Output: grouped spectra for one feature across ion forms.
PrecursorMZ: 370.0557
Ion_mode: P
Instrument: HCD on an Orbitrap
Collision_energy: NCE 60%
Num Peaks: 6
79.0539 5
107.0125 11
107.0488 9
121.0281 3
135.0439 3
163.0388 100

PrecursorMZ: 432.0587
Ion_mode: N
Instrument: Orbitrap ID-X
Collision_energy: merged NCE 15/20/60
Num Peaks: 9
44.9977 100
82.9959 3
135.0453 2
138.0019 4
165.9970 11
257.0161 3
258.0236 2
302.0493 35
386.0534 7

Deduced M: 387.0590 from 370.0557 as [M+H-H2O]+; 387.0605 from 432.0587 as [M+HCOO]-.
1. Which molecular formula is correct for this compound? C19H17NO4S2
2. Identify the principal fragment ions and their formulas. from the [M+HCOO]- precursor, 386.0534 C19H16NO4S2-; 302.0493 C15H12NO4S-; 165.9970 C7H4NO2S-; 138.0019 C6H4NOS-
3. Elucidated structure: O=C(NCC(O)(c1ccsc1)c1cccs1)c1cccc2c1OCCO2
